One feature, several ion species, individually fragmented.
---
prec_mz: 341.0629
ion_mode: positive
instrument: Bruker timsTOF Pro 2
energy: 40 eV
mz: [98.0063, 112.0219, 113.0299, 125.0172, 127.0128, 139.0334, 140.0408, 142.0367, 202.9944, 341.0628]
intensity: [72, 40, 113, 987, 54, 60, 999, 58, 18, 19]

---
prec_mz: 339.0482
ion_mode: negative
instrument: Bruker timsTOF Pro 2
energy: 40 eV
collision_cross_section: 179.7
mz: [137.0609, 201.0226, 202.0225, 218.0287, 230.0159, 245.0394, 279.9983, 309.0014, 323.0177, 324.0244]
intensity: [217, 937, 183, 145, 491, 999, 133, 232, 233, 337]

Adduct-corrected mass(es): 340.0556 from 341.0629 as [M+H]+, 340.0555 from 339.0482 as [M-H]-.
1. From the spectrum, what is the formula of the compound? C14H16N2O4S2
2. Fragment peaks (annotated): from the [M-H]- precursor, 324.0244 C13H12N2O4S2-, 323.0177 C13H11N2O4S2-, 245.0394 C12H9N2O2S-, 230.0159 C11H6N2O2S-, 201.0226 C8H9O4S-
3. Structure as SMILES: c1cc(OC)c(OC)cc1S(=O)(=O)Nc1ccc(SC)nc1
